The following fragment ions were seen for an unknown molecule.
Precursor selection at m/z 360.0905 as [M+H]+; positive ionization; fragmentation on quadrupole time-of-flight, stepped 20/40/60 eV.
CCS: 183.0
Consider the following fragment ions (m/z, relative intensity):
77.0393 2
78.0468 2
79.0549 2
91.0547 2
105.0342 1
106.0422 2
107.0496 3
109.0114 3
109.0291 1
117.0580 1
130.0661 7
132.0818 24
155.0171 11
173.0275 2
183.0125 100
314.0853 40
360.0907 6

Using [M+H]+, the arithmetic 360.0905 - 1.0073 gives 359.0832 Da for M.
Formula: C18H17NO5S, +1.3 ppm, RDBE 11 (one of 107 candidates at 10 ppm).
Top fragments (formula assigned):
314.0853 C17H16NO3S+, loss of formic acid (or H2O + CO) (CH2O2)
183.0125 C8H7O3S+, loss of C10H11NO2
155.0171 C7H7O2S+, loss of C11H11NO3
132.0818 C9H10N+, loss of C9H8O5S
130.0661 C9H8N+, loss of C9H10O5S
Rough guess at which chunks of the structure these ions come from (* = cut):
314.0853 *C1Cc2ccccc2CN1C(=O)c1cccc(S(C)(=O)=O)c1
183.0125 *C(=O)c1cccc(S(C)(=O)=O)c1
155.0171 *c1cccc(S(C)(=O)=O)c1
132.0818 *C1Cc2ccccc2CN1*
The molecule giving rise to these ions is CS(=O)(=O)c1cccc(C(=O)N2Cc3ccccc3CC2C(=O)O)c1 (C18H17NO5S).
